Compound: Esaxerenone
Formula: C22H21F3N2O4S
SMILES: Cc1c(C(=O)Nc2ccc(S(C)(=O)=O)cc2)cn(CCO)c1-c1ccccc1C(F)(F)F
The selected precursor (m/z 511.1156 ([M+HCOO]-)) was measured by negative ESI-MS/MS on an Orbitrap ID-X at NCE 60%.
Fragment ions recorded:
strong (>30%): 68.9953 [CF3-] 170.0276 [C7H8NO2S-] 286.1100 365.0950
medium (5-30%): 122.0243 155.0042 [C6H5NO2S-] 168.0814 [C12H10N-] 184.0562 224.0685 [C12H9F3N-] 302.1054
weak (<5%): 107.0371 153.0577 196.0072 [C8H6NO3S-] 198.0716 200.0511 322.0887
